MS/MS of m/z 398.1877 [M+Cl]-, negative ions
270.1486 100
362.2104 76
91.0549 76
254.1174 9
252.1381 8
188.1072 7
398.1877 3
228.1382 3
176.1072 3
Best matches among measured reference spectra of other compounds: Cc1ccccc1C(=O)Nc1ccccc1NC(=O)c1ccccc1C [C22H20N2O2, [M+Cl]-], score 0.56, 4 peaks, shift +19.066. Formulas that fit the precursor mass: C19H30ClN5 (-1.9 ppm), C17H34NO5P (+2.3 ppm), C16H30F5NO2 (-3.8 ppm), C24H29NO2 (-4.2 ppm); 16 CHNOPSFCl formulas within 5 ppm. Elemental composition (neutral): C24H29NO2. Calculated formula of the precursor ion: C24H29ClNO2-. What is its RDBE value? 11. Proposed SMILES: CC1(C)CC(=O)C2=C(C1)NC1=C(C(=O)CC(C)(C)C1)C2Cc1ccccc1. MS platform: Orbitrap ID-X, MSn scans merged into one pseudo-MS2. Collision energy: merged NCE 15/20/40/60.
